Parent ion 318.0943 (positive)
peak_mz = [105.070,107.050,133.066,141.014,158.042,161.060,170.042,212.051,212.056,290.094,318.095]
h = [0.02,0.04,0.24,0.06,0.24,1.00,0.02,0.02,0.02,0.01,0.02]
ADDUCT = [M+H-CH3OH]+
NEUTRAL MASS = 349.1126
FORMULA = C18H17F2NO4
FRAGMENTS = 161.060 C10H9O2+; 158.042 C7H6F2NO+; 141.014 C7H3F2O+; 107.050 C7H7O+
DIAGNOSTIC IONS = 107.050 = hydroxybenzyl
SMILES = COC(=O)C(CNC(=O)c1c(F)cccc1F)Cc1ccc(O)cc1
INSTRUMENT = Bruker timsTOF Pro 2
COLLISION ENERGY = 20 eV
CCS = 161.8
